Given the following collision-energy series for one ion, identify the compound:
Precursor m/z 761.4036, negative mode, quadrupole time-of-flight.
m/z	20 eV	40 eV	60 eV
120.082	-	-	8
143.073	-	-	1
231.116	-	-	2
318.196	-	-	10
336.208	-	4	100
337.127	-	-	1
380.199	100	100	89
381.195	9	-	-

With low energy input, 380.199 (C22H26N3O3-) is the prominent product ion; with high energy input, 336.208 (C21H26N3O-) is.
What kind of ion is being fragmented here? [2M-H]-
Main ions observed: 380.199 C22H26N3O3-, 336.208 C21H26N3O-, 318.196 C21H24N3-
Molecular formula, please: C22H27N3O3
Inferred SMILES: Cc1cccc(C)c1NC(=O)CN1CCN(Cc2cccc(C(=O)O)c2)CC1
